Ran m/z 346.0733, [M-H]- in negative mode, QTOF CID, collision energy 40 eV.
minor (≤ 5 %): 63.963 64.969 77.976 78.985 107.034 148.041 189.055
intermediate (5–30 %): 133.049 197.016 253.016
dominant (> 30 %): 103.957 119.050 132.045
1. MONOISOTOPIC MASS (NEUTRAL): 347.0827
2. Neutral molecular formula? C17H17NO5S
3. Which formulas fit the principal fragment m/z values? 253.016 C11H9O5S-, 197.016 C8H7NO3S-, 132.045 C8H6NO-, 119.050 C8H7O-, 103.957 C2O3S-
4. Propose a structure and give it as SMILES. O=C(CS(=O)(=O)Cc1cccc2c1OCCO2)Nc1ccccc1
5. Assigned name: 2-[(2,3-dihydro-1,4-benzodioxin-5-yl)methanesulfonyl]-N-phenylacetamide
